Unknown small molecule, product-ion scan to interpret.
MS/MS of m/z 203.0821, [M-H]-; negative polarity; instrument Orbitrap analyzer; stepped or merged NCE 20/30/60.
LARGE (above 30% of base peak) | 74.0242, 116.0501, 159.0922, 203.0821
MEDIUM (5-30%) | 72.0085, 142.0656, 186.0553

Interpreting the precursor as [M-H]- gives M = 203.0821 + 1.0073, i.e. 204.0894 Da.
Within 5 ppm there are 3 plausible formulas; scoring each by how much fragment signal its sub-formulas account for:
C6H13ClN6 +1.7 ppm, 0%
C11H12N2O2 -2.5 ppm, 100%
C6H12F4N2O +3.9 ppm, 0%
C11H12N2O2 explains m/z 116.0501 as C8H6N-, a fragment for which C6H13ClN6 has no subformula.
Fragment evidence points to C11H12N2O2; deviation -2.5 ppm, 7 rings plus double bonds.
Can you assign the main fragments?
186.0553 C11H8NO2-, loss of ammonia (H3N)
159.0922 C10H11N2-, loss of carbon dioxide (CO2)
142.0656 C10H8N-, loss of CH3NO2
116.0501 C8H6N-, loss of C3H5NO2
74.0242 C2H4NO2-, loss of C9H7N; glycinate
72.0085 C2H2NO2-, loss of C9H9N
The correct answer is L-tryptophan, C11H12N2O2, SMILES NC(Cc1c[nH]c2ccccc12)C(=O)O.
Closely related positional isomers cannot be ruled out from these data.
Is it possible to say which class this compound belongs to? Organoheterocyclic compounds > Indoles and derivatives > Indolyl carboxylic acids and derivatives
